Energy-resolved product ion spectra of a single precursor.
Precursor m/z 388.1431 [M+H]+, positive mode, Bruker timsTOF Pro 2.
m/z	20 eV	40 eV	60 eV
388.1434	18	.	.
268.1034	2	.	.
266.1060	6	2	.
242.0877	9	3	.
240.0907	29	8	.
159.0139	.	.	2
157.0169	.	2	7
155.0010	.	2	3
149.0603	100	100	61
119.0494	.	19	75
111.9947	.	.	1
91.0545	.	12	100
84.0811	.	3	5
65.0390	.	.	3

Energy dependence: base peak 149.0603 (C9H9O2+) at low CE -> 91.0545 (C7H7+) at high CE.
FRAGMENTS	240.0907 C11H15ClN3O+; 149.0603 C9H9O2+; 119.0494 C8H7O+; 91.0545 C7H7+
FORMULA	C20H22ClN3O3
SMILES	CC(Nc1ncc(C(=O)N2CCCCC2)cc1Cl)c1ccc2c(c1)OCO2
